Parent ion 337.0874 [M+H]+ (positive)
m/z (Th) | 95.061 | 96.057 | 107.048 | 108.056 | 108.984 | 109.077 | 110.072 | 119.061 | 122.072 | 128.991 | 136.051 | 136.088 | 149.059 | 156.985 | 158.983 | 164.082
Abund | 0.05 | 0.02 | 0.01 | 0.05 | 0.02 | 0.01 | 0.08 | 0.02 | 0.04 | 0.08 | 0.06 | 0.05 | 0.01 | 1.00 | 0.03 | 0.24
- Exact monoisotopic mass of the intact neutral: 336.0789
- Suggest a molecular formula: C15H14ClFN4O2
- Identify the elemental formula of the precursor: C15H15ClFN4O2+
- Top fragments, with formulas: 156.985 C7H3ClFO+, 136.051 C6H6N3O+, 128.991 C6H3ClF+
- SMILES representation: Cn1cc(N2CCC(NC(=O)c3c(F)cccc3Cl)C2=O)cn1
- Instrument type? Bruker timsTOF Pro 2
- Energy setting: 40 eV
